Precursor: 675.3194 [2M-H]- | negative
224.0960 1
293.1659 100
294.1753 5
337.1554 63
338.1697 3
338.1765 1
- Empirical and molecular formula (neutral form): C20H22N2O3
- IHD? 11
- Any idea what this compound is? 6-[benzyl(1-cyclopropylethyl)carbamoyl]-2-methylpyridine-3-carboxylic acid
- Compound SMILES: n1c(C(=O)N(Cc2ccccc2)C(C)C2CC2)ccc(C(=O)O)c1C
- Instrument: Bruker timsTOF Pro 2
- Collision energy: 40 eV
- CCS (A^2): 261.9
